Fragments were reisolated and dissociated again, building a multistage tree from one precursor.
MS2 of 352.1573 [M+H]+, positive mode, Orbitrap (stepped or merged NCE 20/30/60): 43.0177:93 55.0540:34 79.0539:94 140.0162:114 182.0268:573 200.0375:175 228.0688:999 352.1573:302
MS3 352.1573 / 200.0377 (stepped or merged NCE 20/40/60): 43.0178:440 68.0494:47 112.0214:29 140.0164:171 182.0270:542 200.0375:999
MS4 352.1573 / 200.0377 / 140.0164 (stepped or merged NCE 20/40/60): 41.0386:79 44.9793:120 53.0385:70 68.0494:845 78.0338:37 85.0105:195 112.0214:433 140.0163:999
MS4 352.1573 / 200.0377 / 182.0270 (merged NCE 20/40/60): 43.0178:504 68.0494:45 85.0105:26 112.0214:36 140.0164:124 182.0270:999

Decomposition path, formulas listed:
C18H26NO4S+, minus C10H16O gives C8H10NO3S+, minus C2H4O2 gives C6H6NOS+
C18H26NO4S+, minus C10H16O gives C8H10NO3S+, minus H2O gives C8H8NO2S+
Formula: C18H25NO4S
Smiles: CCOC(=O)c1c(NC(=O)CCC2CCCC2)sc(C(C)=O)c1C
